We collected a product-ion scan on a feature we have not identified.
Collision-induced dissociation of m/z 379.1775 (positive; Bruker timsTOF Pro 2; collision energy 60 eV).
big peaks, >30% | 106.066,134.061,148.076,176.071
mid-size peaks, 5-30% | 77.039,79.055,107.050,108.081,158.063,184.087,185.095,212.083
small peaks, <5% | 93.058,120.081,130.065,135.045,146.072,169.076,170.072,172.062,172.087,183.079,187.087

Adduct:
[M+H]+
Mass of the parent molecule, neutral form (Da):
378.1692
Going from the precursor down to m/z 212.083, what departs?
C9H13NO2
Key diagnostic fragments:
77.039 = phenyl
From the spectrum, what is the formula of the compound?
C21H22N4O3
Total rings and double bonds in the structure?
13
Q: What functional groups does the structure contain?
amide, benzene ring, imidazole
Q: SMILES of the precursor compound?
CC(=O)Nc1cccc(C(=O)Nc2ccc3[nH]c(C4CCCO4)nc3c2)c1C
